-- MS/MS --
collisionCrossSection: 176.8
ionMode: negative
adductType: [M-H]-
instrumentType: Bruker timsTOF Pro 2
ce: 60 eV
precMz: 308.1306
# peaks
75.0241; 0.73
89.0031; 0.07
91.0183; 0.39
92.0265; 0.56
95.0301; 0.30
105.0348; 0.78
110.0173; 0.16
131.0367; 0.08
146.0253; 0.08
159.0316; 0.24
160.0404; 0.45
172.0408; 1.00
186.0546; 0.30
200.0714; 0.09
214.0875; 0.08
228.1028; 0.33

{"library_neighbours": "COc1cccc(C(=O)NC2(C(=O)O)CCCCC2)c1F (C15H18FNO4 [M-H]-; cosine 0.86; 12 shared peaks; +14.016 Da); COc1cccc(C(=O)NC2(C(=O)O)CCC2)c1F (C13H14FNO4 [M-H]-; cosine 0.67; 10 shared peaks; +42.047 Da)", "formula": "C16H20FNO4", "rdbe": "7", "smiles": "COc1cccc(C(=O)NC2(C(=O)O)CCC(C)CC2)c1F"}
